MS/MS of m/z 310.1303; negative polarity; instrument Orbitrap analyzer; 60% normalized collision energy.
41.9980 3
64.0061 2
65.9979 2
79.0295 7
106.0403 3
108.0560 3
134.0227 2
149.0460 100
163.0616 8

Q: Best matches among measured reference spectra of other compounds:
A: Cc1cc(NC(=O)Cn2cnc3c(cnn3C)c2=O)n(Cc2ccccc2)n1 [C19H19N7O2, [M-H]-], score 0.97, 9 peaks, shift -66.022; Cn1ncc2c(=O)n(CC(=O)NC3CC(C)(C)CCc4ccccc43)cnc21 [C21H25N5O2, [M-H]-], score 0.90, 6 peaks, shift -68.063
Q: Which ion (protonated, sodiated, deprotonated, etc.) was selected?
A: [M-H]-
Q: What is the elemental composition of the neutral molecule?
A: C16H17N5O2
Q: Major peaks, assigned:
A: 163.0616 C7H7N4O-, 149.0460 C6H5N4O-, 41.9980 CNO-
Q: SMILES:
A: Cc1ccc(NC(=O)Cn2cnc3c(cnn3C)c2=O)cc1C
